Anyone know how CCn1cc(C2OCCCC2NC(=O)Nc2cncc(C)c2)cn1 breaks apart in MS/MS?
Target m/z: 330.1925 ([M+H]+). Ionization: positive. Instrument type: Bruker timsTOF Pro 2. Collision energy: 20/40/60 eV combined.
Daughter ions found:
80.0499:4 81.0451:7 83.0495:5 109.0769:36 123.0924:6 135.0562:64 151.0873:9 152.0830:18 179.1186:100 196.1450:12 234.1237:7 330.1920:14
CCS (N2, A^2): 179.2
